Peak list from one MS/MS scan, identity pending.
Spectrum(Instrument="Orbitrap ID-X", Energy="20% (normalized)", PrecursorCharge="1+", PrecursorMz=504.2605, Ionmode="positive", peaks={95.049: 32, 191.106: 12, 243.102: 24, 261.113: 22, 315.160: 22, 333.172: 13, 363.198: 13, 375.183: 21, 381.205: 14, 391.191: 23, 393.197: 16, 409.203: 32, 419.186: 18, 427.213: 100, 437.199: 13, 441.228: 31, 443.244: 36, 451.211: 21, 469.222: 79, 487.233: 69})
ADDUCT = [M+NH4]+
NEUTRAL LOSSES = H3N (ammonia from the adduct) to 487.233
FORMULA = C27H34O8
CLASS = Prenol lipids / Triterpenoids
SMILES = C=C1C2CCC3(C)C(c4ccoc4)OC(=O)CC13OC1CC(=O)C(C)(C)C(C(O)C(=O)OC)C12C
NAME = Methyl 6-hydroxyangolensate
MAIN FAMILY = Meliaceae
